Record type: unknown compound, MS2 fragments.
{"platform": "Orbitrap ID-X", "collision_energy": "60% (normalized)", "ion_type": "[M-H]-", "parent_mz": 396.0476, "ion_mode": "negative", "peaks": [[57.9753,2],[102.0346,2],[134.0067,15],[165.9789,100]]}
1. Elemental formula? C19H15N3O3S2
2. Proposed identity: Tyrphostin AG 825
3. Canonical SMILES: COc1cc(C=C(C#N)C(N)=O)cc(CSc2nc3ccccc3s2)c1O
